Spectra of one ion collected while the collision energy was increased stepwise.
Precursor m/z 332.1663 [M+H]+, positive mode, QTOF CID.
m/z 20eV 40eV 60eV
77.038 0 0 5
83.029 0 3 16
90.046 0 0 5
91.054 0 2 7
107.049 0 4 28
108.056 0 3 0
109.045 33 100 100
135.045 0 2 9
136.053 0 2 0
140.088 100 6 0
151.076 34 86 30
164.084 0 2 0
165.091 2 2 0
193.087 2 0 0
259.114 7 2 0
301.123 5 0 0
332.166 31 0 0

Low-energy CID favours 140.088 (C8H11FN+), whereas high-energy CID favours 109.045 (C7H6F+).
formula: C19H22FNO3
smiles: COc1ccc(CCC(=O)N(C)Cc2ccccc2F)cc1OC
